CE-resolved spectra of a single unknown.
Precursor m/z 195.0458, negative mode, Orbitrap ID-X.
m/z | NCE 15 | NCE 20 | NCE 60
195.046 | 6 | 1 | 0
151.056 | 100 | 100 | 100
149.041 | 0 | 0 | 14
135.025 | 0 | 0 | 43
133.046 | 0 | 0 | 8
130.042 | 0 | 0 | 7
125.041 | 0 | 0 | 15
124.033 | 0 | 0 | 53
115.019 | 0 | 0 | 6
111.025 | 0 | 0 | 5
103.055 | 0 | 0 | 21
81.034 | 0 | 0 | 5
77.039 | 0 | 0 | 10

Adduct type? [M-H]-
Fragment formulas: 151.056 C9H8FO-; 149.041 C9H6FO-; 135.025 C8H4FO-; 125.041 C7H6FO-; 124.033 C7H5FO-; 103.055 C8H7-
Determine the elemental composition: C10H9FO3
Connectivity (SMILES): O=C(O)C1COc2ccc(F)cc2C1
